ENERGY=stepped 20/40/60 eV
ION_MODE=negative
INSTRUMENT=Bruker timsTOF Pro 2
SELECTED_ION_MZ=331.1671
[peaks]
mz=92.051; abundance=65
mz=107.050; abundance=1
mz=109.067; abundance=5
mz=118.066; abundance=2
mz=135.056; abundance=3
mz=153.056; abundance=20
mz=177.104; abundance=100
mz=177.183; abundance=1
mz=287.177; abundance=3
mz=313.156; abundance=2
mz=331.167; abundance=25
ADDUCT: [M-H]-
FORMULA: C18H24N2O4
SMILES: CC(C)NC(=O)c1ccc(NC(=O)CC2(C(=O)O)CCCC2)cc1
NAME: 1-[({4-[(propan-2-yl)carbamoyl]phenyl}carbamoyl)methyl]cyclopentane-1-carboxylic acid
